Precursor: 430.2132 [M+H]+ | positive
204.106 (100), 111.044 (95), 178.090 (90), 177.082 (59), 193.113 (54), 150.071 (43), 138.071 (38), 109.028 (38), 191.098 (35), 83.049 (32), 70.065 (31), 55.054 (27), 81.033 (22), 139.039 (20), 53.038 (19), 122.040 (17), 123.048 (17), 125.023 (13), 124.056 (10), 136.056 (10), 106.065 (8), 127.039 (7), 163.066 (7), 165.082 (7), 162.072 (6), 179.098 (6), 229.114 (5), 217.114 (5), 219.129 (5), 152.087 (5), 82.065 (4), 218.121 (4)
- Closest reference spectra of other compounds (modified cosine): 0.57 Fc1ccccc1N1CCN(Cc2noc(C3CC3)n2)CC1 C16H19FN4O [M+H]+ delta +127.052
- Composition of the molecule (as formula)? C23H28FN3O4
- Major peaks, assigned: 193.113 C11H14FN2+, 191.098 C11H12FN2+, 178.090 C10H11FN2+, 177.082 C10H10FN2+, 150.071 C9H9FN+, 138.071 C8H9FN+, 111.044 C6H7O2+, 109.028 C6H5O2+
- What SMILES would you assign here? c1(OCC(=O)NC2CCCC2)coc(CN2CCN(c3ccccc3F)CC2)cc1=O
- Instrument: Orbitrap ID-X
- Energy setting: NCE 60%
